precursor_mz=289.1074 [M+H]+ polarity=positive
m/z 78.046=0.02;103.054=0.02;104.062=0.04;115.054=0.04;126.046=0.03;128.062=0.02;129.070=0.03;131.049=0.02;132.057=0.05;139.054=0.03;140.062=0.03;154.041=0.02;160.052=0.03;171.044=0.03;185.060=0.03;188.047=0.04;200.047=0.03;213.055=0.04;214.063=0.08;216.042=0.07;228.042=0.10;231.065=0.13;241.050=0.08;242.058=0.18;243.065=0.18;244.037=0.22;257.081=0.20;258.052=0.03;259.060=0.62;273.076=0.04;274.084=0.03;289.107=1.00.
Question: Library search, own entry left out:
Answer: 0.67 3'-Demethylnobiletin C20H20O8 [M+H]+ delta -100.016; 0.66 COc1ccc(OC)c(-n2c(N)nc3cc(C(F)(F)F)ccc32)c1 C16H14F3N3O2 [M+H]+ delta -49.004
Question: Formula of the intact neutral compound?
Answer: C16H16O5
Question: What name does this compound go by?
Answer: Racemosin
Question: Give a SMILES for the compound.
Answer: COc1c2c(c(OC)c3oc(=O)ccc13)OC(C)(C)C=C2
Question: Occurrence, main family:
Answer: Rutaceae
Question: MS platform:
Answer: Orbitrap ID-X, MSn scans merged into one pseudo-MS2
Question: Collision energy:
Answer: stepped or merged NCE 20/40/45/60
